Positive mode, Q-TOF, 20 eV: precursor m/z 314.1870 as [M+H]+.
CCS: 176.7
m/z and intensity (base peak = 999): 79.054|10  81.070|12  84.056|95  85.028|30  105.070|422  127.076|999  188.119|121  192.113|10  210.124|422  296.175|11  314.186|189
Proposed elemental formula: C18H23N3O2
Any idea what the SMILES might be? CC(c1ccccc1)n1ccc(NC(=O)CCC2CCCO2)n1
